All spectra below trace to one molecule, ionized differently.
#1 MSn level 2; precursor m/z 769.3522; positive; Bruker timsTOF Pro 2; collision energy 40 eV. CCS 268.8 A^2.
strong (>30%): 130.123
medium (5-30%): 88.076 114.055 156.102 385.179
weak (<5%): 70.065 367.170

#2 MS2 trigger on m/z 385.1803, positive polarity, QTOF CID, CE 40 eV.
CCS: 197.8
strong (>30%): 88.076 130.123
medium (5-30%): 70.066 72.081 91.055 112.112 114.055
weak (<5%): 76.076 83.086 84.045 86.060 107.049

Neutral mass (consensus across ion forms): 384.1725 from 769.3522 as [2M+H]+; 384.1730 from 385.1803 as [M+H]+
formula: C18H28N2O5S
fragments: from the [M+H]+ precursor, 130.123 C7H16NO+; 112.112 C7H14N+; 88.076 C4H10NO+; 72.081 C4H10N+; 70.066 C4H8N+
smiles: COCCS(=O)(=O)c1ccc(CNC(=O)N2CCC(C)OC(C)C2)cc1
